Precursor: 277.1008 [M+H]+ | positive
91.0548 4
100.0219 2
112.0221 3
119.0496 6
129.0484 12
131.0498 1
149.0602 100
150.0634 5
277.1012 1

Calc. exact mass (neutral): 276.0932
Possible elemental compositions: C6H18ClFN6OS (0.0 ppm), C14H16N2O2S (+1.0 ppm), C9H16F4N2OS (+5.7 ppm), C11H18Cl2N4 (+9.7 ppm); 36 CHNOPSFCl formulas within 10 ppm
What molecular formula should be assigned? C14H16N2O2S
Best-matching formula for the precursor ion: C14H17N2O2S+
Formula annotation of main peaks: 149.0602 C9H9O2+, 129.0484 C5H9N2S+, 119.0496 C8H7O+, 91.0548 C7H7+
How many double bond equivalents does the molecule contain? 8
Connectivity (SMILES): Cc1ncsc1CNC(C)c1cccc2c1OCO2
Instrument: Bruker timsTOF Pro 2
Which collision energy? 20 eV
Collision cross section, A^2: 160.8
